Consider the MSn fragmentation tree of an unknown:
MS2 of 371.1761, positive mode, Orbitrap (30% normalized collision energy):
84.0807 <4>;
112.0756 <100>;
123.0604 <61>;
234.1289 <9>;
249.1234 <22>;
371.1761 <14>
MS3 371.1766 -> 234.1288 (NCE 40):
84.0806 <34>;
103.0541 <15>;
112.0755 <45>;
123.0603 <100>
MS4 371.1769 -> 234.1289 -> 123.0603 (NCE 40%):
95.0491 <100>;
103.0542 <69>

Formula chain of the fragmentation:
C21H24FN2O3+ -(C7H7NO2)-> C14H17FNO+ -(C6H9NO)-> C8H8F+
1. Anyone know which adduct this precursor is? [M+H]+
2. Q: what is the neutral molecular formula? C21H23FN2O3
3. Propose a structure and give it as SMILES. CC(c1ccccc1F)N1CCC(C(=O)Nc2ccc3c(c2)OCO3)CC1
